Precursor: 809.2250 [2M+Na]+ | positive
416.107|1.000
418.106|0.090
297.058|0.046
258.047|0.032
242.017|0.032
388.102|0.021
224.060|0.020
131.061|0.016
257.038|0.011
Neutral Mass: 393.1172
Formula: C19H16FN7S
Precursor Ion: C38H32F2N14NaS2+
Fragments: 416.107 C19H16FN7NaS+; 258.047 C11H10FN3NaS+; 242.017 C10H6FN3NaS+
Smiles: C=CCn1c(SCc2nnnn2-c2ccccc2)nnc1-c1ccccc1F
Instrument: Bruker timsTOF Pro 2
Collision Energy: stepped 20/40/60 eV
Ccs: 276.4
